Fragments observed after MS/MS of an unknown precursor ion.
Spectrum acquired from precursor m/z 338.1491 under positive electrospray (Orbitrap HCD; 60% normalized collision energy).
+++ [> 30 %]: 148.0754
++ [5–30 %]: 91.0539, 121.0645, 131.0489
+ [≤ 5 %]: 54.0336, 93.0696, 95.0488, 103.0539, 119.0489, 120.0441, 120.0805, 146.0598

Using [M+H]+, the arithmetic 338.1491 - 1.0073 gives 337.1418 Da for M.
There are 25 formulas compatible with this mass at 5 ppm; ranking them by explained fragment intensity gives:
C14H20ClN7O +0.1 ppm, 100%
C13H20N7O2P +0.6 ppm, 100%
C12H16FN9O2 +2.1 ppm, 100%
C19H19N3O3 -2.4 ppm, 100%
C12H19N9OS -4.5 ppm, 100%
Coverage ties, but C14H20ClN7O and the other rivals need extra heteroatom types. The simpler C19H19N3O3 is right (-2.4 ppm; RDBE 12).
Consistent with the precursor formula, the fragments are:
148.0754 C9H10NO+, loss of C10H10N2O2
131.0489 C9H7O+, loss of C10H13N3O2
121.0645 C8H9O+, loss of C11H11N3O2
120.0441 C7H6NO+, loss of C12H14N2O2
103.0539 C8H7+, loss of C11H13N3O3
91.0539 C7H7+, loss of C12H13N3O3; benzyl/tropylium
Interpreted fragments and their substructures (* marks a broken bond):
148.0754 *C1NCCOc2ccccc21
121.0645 *c1ccc(C)c(OC)c1
91.0539 *c1ccc(C)c(*)c1
The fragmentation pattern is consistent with COc1cc(-c2noc(C3NCCOc4ccccc43)n2)ccc1C, formula C19H19N3O3.
